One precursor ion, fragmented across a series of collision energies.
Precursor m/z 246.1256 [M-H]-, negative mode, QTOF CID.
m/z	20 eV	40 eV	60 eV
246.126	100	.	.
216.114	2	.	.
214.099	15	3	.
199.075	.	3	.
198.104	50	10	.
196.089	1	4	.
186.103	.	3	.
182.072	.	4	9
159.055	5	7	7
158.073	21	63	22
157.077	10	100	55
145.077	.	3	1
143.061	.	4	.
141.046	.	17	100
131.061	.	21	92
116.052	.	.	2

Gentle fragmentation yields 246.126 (C13H16N3O2-) as the main ion, while stronger fragmentation makes 141.046 (C9H5N2-) the main ion.
- What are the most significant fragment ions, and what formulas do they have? 214.099 C12H12N3O-, 198.104 C12H12N3-, 158.073 C9H8N3-, 141.046 C9H5N2-, 131.061 C8H7N2-
- Formula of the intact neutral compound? C13H17N3O2
- Resolved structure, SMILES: Cc1cccc2c(NC(C)(CO)CO)ncnc12
